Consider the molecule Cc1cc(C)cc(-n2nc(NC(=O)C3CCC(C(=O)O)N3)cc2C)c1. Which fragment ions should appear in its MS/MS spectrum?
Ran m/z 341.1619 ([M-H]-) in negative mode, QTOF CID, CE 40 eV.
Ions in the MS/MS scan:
ProductMz,RelativeIntensity,Ion
254.130,100.0,C15H16N3O-
200.120,66.8,C12H14N3-
199.111,14.7,
297.172,9.5,C17H21N4O-
295.120,7.6,C16H15N4O2-
96.046,6.7,C5H6NO-
112.004,6.4,C4H2NO3-
269.141,5.6,C15H17N4O-
295.156,5.6,C17H19N4O-
226.097,5.4,C13H12N3O-
132.057,5.2,C7H6N3-
112.040,3.3,C5H6NO2-
Ion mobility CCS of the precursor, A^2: 197.7
